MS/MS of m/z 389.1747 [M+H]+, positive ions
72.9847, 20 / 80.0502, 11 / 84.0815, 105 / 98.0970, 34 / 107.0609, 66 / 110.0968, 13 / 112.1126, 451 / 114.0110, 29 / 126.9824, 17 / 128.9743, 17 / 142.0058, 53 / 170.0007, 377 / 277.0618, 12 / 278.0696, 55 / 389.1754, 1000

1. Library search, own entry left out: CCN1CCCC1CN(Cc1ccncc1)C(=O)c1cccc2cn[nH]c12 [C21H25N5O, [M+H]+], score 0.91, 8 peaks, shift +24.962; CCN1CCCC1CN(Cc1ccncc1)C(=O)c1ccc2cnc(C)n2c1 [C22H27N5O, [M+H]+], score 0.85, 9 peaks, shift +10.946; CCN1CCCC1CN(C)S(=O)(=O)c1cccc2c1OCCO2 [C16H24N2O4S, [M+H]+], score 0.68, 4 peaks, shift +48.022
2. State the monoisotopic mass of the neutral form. 388.1666
3. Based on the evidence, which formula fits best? C20H25ClN4O2
4. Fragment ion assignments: 278.0696 C13H13ClN3O2+; 170.0007 C7H5ClNO2+; 112.1126 C7H14N+; 107.0609 C6H7N2+; 84.0815 C5H10N+
5. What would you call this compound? 5-chloro-N-[(1-ethylpyrrolidin-2-yl)methyl]-6-methoxy-N-[(pyridin-4-yl)methyl]pyridine-3-carboxamide
6. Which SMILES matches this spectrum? CCN1CCCC1CN(Cc1ccncc1)C(=O)c1cnc(OC)c(Cl)c1
7. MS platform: Bruker timsTOF Pro 2
8. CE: 20/40/60 eV combined
9. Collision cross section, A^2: 196.5
